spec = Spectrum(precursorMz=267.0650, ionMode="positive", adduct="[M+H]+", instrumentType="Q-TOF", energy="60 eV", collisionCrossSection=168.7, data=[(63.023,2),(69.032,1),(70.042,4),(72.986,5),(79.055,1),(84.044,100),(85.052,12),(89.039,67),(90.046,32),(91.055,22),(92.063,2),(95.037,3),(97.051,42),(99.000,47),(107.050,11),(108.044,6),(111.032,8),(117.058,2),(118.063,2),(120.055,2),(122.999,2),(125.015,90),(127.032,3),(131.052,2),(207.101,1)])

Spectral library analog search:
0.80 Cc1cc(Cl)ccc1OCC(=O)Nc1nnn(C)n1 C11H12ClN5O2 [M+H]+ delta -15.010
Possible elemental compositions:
C11H11ClN4O2 (+2.5 ppm), C9H10N6O2S (-3.3 ppm), C8H14F4O3S (-8.5 ppm), C14H9F3O2 (+8.5 ppm), C10H12F2O6 (-9.3 ppm); 37 CHNOPSFCl formulas within 10 ppm
Assigned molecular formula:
C11H11ClN4O2
Any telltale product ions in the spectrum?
125.015 = chlorobenzyl
Common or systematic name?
2-(4-chloro-3-methylphenoxy)-N-(4H-1,2,4-triazol-3-yl)acetamide
Top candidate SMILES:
Cc1cc(OCC(=O)Nc2nnc[nH]2)ccc1Cl
